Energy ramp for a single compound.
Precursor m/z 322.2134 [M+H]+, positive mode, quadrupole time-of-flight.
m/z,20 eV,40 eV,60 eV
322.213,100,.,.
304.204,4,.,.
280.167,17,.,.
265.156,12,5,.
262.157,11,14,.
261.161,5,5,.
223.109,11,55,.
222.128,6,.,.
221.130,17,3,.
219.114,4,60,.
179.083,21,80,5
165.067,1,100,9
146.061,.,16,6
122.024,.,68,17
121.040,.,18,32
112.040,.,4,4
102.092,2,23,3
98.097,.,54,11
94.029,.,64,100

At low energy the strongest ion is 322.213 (C17H28N3O3+), but at high energy 94.029 (C5H4NO+) outgrows it.
1. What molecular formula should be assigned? C17H27N3O3
2. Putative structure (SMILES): CC(C)Oc1cccnc1C(=O)N1CC(C)N(CCO)C(C)C1
